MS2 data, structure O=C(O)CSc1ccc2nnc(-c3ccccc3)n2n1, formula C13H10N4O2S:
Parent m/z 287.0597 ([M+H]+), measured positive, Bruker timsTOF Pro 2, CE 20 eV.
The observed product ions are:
197.0828 = 349 = C11H9N4+ / 198.0670 = 999 / 215.0927 = 118 / 229.0542 = 272 = C11H9N4S+ / 245.0494 = 21 / 287.0599 = 497 = C13H11N4O2S+
Ion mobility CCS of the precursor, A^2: 159.1
